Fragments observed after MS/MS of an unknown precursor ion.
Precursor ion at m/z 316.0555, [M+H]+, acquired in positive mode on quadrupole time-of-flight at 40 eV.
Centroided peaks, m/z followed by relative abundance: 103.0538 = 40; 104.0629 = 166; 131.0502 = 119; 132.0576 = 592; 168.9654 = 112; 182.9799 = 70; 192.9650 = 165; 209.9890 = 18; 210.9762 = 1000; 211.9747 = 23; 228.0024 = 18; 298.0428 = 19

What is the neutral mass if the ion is [M+H]+? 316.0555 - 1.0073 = 315.0482 Da.
The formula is C13H18BrNO3 (+3.9 ppm, RDBE 5).
Interpreting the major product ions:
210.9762 C9H8BrO+, loss of C4H11NO2
192.9650 C9H6Br+, loss of C4H13NO3
132.0576 C9H8O+, loss of C4H11BrNO2
131.0502 C9H7O+, loss of C4H12BrNO2
104.0629 C8H8+, loss of C5H11BrNO3
The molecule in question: 5-bromo-N-(1,3-dihydroxy-2-methylpropan-2-yl)-2-ethylbenzamide (C13H18BrNO3), SMILES c1(CC)ccc(Br)cc1C(=O)NC(C)(CO)CO.
